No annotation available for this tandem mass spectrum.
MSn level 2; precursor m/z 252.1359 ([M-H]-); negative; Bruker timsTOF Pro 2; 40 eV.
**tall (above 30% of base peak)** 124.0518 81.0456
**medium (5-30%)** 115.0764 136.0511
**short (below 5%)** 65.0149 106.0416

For [M-H]- the neutral molecule weighs 252.1359 + 1.0073 = 253.1432.
Of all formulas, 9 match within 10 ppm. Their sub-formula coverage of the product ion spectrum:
C12H19N3O3 +2.1 ppm, 100%
C10H24NO4P -4.4 ppm, 97%
C10H16FN7 -7.7 ppm, 96%
Formula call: C12H19N3O3 | +2.1 ppm | RDBE 5
Proposed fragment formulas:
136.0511 C6H6N3O-, loss of C6H12O2
124.0518 C5H6N3O-, loss of C7H12O2
115.0764 C6H11O2-, loss of C6H7N3O
81.0456 C4H5N2-, loss of C8H13NO3
65.0149 C3HN2-, loss of C9H17NO3
Matched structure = 2-ethyl-2-{[(5-methyl-1H-pyrazol-3-yl)formamido]methyl}butanoic acid, C12H19N3O3, CCC(CC)(CNC(=O)c1cc(C)[nH]n1)C(=O)O
